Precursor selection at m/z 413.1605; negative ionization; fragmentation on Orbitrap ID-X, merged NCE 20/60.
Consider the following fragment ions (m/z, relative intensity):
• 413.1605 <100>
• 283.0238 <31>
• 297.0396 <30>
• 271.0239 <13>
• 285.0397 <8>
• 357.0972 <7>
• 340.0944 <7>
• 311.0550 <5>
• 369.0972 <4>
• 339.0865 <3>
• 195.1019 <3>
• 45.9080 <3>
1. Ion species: [M-H]-
2. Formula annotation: C23H26O7
3. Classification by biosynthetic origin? Shikimates and Phenylpropanoids; Xanthones; Plant xanthones
4. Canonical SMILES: CC(C)=CCc1c(O)cc2oc3cc(O)c(O)c(CCC(C)(C)O)c3c(=O)c2c1O
5. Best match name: Garcinone C
6. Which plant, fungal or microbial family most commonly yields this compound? Clusiaceae
